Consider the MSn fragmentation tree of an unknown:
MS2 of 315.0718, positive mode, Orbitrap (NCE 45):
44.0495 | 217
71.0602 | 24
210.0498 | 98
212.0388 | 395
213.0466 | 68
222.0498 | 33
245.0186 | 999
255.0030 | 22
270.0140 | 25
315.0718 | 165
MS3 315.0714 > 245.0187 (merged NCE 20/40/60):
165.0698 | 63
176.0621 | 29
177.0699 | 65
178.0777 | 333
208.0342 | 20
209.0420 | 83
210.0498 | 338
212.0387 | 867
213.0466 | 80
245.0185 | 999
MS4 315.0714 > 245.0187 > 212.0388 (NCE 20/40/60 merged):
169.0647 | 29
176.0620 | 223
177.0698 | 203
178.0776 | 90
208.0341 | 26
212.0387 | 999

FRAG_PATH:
C17H16ClN2S+ -(C3H6N2)-> C14H10ClS+ -(HS)-> C14H9Cl+
Which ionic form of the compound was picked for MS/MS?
[M+H]+
What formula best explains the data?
C17H15ClN2S
SMILES:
C1Sc2ccc(Cl)cc2C(C2=NCCN2)c2ccccc21
